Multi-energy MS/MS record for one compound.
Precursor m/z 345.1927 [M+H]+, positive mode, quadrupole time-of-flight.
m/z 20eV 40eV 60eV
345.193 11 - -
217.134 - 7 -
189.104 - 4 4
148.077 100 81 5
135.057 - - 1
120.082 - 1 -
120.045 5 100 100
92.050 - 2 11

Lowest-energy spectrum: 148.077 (C9H10NO+) on top. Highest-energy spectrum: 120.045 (C7H6NO+) on top.
{"fragments": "148.077 C9H10NO+; 120.045 C7H6NO+; 92.050 C6H6N+", "formula": "C18H24N4O3", "smiles": "CCn1cc(OC2COCC2NC(=O)c2cc[nH]c2C2CCC2)cn1"}
